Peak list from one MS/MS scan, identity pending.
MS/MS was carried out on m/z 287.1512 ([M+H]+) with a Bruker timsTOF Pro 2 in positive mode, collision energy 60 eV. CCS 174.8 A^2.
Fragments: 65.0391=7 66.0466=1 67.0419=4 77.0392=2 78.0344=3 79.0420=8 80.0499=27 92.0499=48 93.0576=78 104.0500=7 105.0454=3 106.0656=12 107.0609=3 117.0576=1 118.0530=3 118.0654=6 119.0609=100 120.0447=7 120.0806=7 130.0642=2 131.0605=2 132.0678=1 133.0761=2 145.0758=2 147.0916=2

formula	C15H18N4O2
smiles	Cc1noc(C)c1NC(=O)N(Cc1ccncc1)C1CC1
